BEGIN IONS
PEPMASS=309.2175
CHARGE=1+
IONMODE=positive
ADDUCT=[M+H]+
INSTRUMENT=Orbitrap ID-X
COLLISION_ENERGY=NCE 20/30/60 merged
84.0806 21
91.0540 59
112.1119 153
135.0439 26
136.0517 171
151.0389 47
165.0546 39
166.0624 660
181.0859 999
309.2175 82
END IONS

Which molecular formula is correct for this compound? C17H28N2O3
Name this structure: 1-(1-ethylpyrrolidin-2-yl)-N-(2,3,4-trimethoxybenzyl)methanamine
Putative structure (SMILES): CCN1CCCC1CNCc1ccc(OC)c(OC)c1OC
